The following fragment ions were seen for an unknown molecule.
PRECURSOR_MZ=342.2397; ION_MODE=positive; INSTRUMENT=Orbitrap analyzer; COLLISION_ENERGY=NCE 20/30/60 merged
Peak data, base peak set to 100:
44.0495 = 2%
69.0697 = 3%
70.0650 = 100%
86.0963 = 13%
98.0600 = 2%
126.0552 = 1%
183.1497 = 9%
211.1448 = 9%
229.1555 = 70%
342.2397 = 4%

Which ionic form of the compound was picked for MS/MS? [M+H]+
Neutral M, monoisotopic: 341.2315
Which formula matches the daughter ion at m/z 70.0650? C4H8N+
Precursor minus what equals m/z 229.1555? C6H11NO
Do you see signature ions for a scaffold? 86.0963 = leucine/isoleucine immonium, 70.0650 = pyrrolinium (proline/pyrrolidine immonium)
Molecular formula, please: C17H31N3O4
Biosynthetic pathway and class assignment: Amino acids and Peptides / Small peptides
Contained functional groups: carboxylic acid, amide, primary amine, pyrrolidine
In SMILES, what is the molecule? C(C)(CC)C(NC(=O)C1CCCN1C(=O)C(N)C(C)CC)C(=O)O
Identify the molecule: diprotin A
